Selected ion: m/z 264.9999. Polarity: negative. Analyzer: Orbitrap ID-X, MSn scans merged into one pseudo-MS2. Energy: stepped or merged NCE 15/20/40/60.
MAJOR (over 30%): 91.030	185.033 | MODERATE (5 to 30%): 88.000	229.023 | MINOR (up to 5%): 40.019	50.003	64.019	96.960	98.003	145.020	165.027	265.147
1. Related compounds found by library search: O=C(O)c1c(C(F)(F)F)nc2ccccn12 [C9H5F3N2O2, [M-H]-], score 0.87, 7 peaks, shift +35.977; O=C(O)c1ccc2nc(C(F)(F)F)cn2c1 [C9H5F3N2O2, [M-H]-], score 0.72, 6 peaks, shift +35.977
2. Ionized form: [M+Cl]-
3. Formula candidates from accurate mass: C9H5F3N2O2 (+0.8 ppm), C11H9ClF2O (-2.2 ppm), C7H16ClO2PS (+3.4 ppm), C12H7FN2S (-3.9 ppm), C6H6F4N2O3 (-4.2 ppm); 12 CHNOPSFCl formulas within 5 ppm
4. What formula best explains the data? C9H5F3N2O2
5. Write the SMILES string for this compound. O=C(O)c1cccn2cc(C(F)(F)F)nc12
6. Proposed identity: 2-(Trifluoromethyl)imidazo[1,2-a]pyridine-8-carboxylic acid
